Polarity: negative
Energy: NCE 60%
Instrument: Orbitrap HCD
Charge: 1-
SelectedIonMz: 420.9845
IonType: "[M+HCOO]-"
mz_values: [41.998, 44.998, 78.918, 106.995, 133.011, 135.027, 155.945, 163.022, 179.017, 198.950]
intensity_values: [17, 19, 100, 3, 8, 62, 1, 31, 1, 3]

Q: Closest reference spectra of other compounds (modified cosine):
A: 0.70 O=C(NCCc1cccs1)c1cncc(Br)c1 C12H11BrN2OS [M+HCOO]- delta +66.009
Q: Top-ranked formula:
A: C16H13BrN2O2S
Q: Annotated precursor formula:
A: C17H14BrN2O4S-
Q: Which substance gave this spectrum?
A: 5-bromo-N-[2-(furan-2-yl)-2-(thiophen-3-yl)ethyl]pyridine-3-carboxamide
Q: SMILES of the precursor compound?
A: c1ccoc1C(CNC(=O)c1cncc(Br)c1)c1ccsc1
